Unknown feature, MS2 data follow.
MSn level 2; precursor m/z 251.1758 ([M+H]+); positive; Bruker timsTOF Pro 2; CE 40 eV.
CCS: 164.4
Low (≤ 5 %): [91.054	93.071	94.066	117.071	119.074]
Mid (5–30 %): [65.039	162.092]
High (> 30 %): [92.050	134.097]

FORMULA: C14H22N2O2
SMILES: CCC(CO)NC(=O)c1cccc(NC(C)C)c1
NAME: N-(1-hydroxybutan-2-yl)-3-[(propan-2-yl)amino]benzamide
